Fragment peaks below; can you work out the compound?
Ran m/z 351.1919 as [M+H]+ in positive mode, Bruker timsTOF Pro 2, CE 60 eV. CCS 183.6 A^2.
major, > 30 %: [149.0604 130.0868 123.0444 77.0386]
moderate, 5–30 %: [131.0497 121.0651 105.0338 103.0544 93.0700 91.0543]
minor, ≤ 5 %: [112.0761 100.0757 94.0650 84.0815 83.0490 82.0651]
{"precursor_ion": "C18H27N2O5+", "diagnostic_ions": "91.0543 = benzyl/tropylium, 77.0386 = phenyl", "formula": "C18H26N2O5", "groups": "amide; alcohol; tertiary amine; benzene ring; pyrrolidine", "smiles": "CCN(Cc1ccc2c(c1)OCCO2)C(=O)CN1CC(O)CC1CO"}
